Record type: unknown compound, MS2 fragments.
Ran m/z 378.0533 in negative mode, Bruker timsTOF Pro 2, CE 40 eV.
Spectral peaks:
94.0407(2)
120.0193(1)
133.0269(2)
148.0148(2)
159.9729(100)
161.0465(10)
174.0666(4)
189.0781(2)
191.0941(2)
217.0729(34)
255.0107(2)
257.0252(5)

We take [M-H]-, so the intact neutral weighs 378.0533 + 1.0073 = 379.0606 Da.
Mass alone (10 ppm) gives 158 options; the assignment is C16H15Cl2N5O2, error +0.8 ppm, RDBE 11.
Interpretation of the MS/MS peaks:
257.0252 C11H11Cl2N2O-, loss of C5H3N3O
217.0729 C10H9N4O2-, loss of C6H5Cl2N
174.0666 C9H8N3O-, loss of C7H6Cl2N2O
161.0465 C7H5N4O-, loss of C9H9Cl2NO
159.9729 C6H4Cl2N-, loss of C10H10N4O2
Fragmentation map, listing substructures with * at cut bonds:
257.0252 *N1CCCC1C(=O)Nc1cc(Cl)cc(Cl)c1
217.0729 *C(=O)C1CCCN1C(=O)c1nccnc1N
174.0666 *c1nccnc1C(=O)N1CCCC1*
161.0465 *CCN(*)C(=O)c1nccnc1N
Structure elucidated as Nc1nccnc1C(=O)N1CCCC1C(=O)Nc1cc(Cl)cc(Cl)c1; its formula is C16H15Cl2N5O2.
